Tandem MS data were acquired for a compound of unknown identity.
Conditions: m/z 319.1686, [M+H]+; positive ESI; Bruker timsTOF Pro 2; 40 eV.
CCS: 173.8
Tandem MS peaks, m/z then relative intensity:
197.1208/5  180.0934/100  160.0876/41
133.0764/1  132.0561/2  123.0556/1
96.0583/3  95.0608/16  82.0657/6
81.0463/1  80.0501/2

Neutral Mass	318.1604
Formula	C15H19FN6O
Groups	amide, aniline nitrogen, pyrrolidine, pyrazole
Smiles	Cn1cc(CC(=O)NCC2CC(F)CN2c2cccnn2)cn1
